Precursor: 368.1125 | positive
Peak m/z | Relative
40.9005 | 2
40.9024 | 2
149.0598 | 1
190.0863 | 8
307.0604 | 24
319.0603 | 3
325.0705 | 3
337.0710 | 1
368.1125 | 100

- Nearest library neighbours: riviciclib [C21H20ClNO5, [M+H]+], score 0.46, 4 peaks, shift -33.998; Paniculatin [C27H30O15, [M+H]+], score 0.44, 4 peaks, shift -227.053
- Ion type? [M+H]+
- Formula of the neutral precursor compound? C20H17NO6
- Can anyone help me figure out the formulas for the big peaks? 319.0603 C19H11O5+; 307.0604 C18H11O5+; 190.0863 C11H12NO2+
- Canonical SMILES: CN1CCc2cc3c(cc2C1C1OC(=O)c2c1ccc1c2OCO1)OCO3
- What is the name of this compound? bicuculline
- Usual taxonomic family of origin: Papaveraceae
- Instrument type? Orbitrap ID-X
- Energy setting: 20% (normalized)
